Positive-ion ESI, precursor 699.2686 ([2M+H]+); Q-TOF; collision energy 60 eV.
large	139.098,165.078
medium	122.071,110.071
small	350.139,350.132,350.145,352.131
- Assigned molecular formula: C16H20ClN5O2
- Annotate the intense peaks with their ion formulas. 165.078 C7H9N4O+, 139.098 C6H11N4+, 122.071 C6H8N3+, 110.071 C5H8N3+
- What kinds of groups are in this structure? urea; benzene ring; aryl chloride
- Report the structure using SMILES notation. CC(CNC(=O)NCc1nnc2n1CCC2)Oc1cccc(Cl)c1
